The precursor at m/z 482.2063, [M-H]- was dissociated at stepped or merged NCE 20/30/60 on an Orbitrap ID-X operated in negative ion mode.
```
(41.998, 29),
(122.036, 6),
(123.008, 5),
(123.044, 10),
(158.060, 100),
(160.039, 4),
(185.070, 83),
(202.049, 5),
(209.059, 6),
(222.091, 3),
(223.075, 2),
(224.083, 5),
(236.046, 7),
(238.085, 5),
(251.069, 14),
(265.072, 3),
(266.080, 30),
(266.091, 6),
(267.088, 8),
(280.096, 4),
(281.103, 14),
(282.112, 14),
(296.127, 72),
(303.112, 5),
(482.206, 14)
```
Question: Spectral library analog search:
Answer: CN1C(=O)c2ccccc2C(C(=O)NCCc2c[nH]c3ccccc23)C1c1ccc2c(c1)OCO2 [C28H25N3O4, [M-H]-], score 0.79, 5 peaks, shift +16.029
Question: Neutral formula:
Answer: C29H29N3O4
Question: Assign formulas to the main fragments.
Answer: 296.127 C18H18NO3-, 185.070 C11H9N2O-, 158.060 C10H8NO-
Question: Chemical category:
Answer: Isoquinolines and derivatives / Isoquinolones and derivatives
Question: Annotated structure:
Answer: COc1ccc(C2C(C(=O)NCCc3c[nH]c4ccccc34)c3ccccc3C(=O)N2C)cc1OC
